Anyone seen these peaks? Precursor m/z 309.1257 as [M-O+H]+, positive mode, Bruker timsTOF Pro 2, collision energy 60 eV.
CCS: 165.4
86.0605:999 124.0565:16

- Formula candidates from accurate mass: C16H21FN2S2 (+1.0 ppm), C15H20N2O4S (-3.2 ppm), C15H18ClFN4O (-6.1 ppm), C10H18ClFN6O3 (+6.3 ppm); 60 CHNOPSFCl formulas within 10 ppm
- Formula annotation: C15H20N2O4S
- Identify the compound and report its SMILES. NC(=O)c1ccc(S(=O)(=O)N2CCOC3CCCCC32)cc1
